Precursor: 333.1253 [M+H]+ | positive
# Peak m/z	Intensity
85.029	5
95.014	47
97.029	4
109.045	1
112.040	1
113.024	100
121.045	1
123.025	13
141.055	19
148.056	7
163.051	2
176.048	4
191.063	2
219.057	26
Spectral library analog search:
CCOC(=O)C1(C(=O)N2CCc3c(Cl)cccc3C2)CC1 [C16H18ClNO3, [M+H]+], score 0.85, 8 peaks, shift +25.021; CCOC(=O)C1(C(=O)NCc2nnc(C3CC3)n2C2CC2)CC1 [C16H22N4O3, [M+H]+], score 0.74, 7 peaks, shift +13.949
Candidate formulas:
C17H17FN2O4 (+2.4 ppm), C13H23ClF2O5 (-6.6 ppm), C11H22ClFN2O6 (+9.0 ppm); 76 CHNOPSFCl formulas within 10 ppm
Proposed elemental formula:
C17H17FN2O4
Anyone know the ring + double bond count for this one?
10
Predicted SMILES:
CCOC(=O)C1(C(=O)Nc2noc(-c3ccccc3F)c2C)CC1
Instrument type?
Bruker timsTOF Pro 2
Collision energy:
40 eV
Collision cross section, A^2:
176.9
